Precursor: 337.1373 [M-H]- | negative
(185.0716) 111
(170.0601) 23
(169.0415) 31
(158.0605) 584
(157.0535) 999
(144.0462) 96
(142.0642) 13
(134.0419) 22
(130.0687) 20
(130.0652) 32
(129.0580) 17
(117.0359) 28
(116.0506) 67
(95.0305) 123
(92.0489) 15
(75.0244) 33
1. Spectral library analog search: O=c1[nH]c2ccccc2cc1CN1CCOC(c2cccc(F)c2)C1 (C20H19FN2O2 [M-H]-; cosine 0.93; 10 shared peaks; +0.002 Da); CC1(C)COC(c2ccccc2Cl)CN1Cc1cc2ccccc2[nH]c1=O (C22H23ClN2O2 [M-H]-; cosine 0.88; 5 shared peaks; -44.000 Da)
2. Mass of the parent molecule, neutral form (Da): 338.1431
3. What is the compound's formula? C20H19FN2O2
4. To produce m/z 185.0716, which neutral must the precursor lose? C9H9FO
5. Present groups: tertiary amine; benzene ring; pyridine; morpholine; aryl fluoride
6. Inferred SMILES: O=c1[nH]c2ccccc2cc1CN1CCOC(c2ccccc2F)C1
7. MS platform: Bruker timsTOF Pro 2
8. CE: 60 eV
9. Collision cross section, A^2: 184.6
